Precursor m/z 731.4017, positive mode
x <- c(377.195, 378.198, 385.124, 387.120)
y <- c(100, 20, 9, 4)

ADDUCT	[2M+Na]+
FORMULA	C20H26N4O2
PRECURSOR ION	C40H52N8NaO4+
INSTRUMENT	Bruker timsTOF Pro 2
COLLISION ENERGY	20 eV
CCS	268.9
